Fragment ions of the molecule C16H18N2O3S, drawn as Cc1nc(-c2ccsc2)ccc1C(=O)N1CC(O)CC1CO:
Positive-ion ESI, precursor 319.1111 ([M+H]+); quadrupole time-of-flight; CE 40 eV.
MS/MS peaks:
TALL, over 30% | 174.0378,202.0326
MEDIUM, 5 to 30% | 147.0272,204.0488,319.1117
SHORT, up to 5% | 173.0305,176.0524,220.0432
Ion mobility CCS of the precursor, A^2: 176.7
